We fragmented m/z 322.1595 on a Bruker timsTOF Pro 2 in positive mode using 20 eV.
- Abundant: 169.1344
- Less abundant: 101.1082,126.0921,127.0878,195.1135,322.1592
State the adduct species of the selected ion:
[M+H]+
Neutral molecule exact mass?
321.1511
What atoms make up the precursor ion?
C16H24N3O2S+
Which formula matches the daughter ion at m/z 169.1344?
C9H17N2O+
Assign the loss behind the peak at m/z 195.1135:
C6H9NS
What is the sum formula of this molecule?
C16H23N3O2S
DBE:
7
Enter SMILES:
N1(C(=O)NCCc2ccsc2)CCCN(C(=O)C2CC2)CC1
What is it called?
4-cyclopropanecarbonyl-N-[2-(thiophen-3-yl)ethyl]-1,4-diazepane-1-carboxamide
